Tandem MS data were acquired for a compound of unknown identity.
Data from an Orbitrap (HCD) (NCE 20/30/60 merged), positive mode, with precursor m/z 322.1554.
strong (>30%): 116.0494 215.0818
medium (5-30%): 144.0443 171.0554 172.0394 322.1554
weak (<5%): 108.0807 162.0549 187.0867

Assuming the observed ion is [M+H]+, M is 322.1554 - 1.0073 = 321.1481 Da.
Only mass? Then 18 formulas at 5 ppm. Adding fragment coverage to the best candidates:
C12H19N9S -0.9 ppm, 76%
C19H19N3O2 +1.2 ppm, 100%
C16H20FN3O3 -2.3 ppm, 100%
Coverage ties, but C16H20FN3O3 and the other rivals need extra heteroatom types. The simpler C19H19N3O2 is right (+1.2 ppm; RDBE 12).
Can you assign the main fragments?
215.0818 C12H11N2O2+, loss of C7H9N
172.0394 C10H6NO2+, loss of C9H14N2
171.0554 C10H7N2O+, loss of C9H13NO
144.0443 C9H6NO+, loss of C10H14N2O
116.0494 C8H6N+, loss of C11H14N2O2
Interpreted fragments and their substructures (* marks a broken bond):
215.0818 *CCNC(=O)c1cc(=O)[nH]c2ccccc12
172.0394 *C(=O)c1cc(=O)[nH]c2ccccc12
144.0443 *c1cc(=O)[nH]c2ccccc12
116.0494 *CCN(*)c1ccccc1
All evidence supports C19H19N3O2 with the connectivity C(CNC(=O)c1cc(=O)[nH]c2ccccc12)N(C)c1ccccc1.
